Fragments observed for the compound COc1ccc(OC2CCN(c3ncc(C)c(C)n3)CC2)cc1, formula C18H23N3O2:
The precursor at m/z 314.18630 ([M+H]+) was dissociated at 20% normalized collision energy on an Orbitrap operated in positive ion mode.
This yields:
SHORT [below 5%]: 162.10277 [C9H12N3+]
TALL [above 30% of base peak]: 314.18656 [C18H24N3O2+], 190.13398 [C11H16N3+], 136.08697 [C7H10N3+]
